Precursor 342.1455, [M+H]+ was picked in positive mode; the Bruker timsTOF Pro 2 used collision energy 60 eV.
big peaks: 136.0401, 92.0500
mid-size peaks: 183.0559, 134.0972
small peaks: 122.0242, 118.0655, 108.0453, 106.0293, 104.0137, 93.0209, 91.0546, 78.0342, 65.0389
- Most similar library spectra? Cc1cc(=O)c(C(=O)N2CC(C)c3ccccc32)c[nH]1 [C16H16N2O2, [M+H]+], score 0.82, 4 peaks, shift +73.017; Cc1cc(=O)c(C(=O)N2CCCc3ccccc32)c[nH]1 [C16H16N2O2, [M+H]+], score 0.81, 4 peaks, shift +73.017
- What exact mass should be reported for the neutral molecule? 341.1376
- Elemental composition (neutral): C18H19N3O4
- Annotated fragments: 136.0401 C7H6NO2+, 134.0972 C9H12N+, 118.0655 C8H8N+, 92.0500 C6H6N+, 91.0546 C7H7+
- Translate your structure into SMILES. COC(=O)c1cccc(C(=O)NC(C(=O)N(C)C)c2ccccc2)n1
